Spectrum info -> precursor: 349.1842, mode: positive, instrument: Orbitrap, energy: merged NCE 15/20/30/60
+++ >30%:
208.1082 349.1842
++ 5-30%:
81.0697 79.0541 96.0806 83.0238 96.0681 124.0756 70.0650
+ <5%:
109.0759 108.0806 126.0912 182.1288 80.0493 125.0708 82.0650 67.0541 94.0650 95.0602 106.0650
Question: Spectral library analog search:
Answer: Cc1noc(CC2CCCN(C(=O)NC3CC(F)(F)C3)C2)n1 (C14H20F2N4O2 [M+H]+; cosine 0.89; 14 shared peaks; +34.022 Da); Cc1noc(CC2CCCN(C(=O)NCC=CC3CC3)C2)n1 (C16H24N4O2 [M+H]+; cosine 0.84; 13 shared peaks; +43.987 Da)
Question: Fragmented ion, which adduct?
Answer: [M+H]+
Question: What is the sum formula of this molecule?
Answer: C15H23F3N4O2
Question: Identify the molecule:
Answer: 3-[(3-methyl-1,2,4-oxadiazol-5-yl)methyl]-N-[(2S)-1,1,1-trifluoro-3-methylbutan-2-yl]piperidine-1-carboxamide
Question: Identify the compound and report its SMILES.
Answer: Cc1noc(CC2CCCN(C(=O)NC(C(C)C)C(F)(F)F)C2)n1
